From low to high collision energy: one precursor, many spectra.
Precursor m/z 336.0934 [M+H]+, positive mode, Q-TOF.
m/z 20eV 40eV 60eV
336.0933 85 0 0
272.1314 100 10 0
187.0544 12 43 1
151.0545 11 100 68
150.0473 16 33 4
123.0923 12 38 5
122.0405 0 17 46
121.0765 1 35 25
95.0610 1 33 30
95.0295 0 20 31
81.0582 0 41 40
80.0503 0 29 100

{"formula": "C14H14FN5O2S", "smiles": "Cn1nc(C2CC2)cc1S(=O)(=O)Nc1n[nH]c2cccc(F)c12"}
